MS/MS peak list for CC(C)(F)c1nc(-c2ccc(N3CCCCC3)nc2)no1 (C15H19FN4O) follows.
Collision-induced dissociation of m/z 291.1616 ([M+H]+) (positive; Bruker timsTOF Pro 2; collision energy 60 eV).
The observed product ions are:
103.030 25
118.041 14
120.056 19
132.056 100
147.067 16
148.051 48
158.072 22
174.067 15
186.103 18
188.119 22
215.094 12
